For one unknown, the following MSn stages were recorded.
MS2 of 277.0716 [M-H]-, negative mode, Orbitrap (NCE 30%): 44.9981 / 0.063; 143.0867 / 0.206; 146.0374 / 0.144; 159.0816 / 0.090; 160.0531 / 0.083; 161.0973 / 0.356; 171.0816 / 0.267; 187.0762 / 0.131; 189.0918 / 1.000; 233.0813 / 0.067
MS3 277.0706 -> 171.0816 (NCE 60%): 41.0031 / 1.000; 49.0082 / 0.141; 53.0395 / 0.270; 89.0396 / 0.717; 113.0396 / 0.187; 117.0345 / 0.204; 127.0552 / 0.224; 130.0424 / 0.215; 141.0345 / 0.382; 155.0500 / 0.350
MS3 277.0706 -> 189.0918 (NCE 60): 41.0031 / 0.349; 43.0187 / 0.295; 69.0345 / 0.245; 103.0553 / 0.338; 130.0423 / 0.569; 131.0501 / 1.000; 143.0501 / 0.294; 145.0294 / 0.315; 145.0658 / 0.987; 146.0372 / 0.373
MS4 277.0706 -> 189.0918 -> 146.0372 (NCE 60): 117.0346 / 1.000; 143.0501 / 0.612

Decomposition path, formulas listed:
C14H13O6- -(C2H2O5)-> C12H11O-
C14H13O6- -(C2O4)-> C12H13O2- -(C3H7)-> C9H6O2-
FORMULA: C14H14O6
SMILES: CCC1C(=O)OC23C=CC4C(C(=O)O)=COC(OC12)C43
NAME: beta-Dihydroplumericinic acid
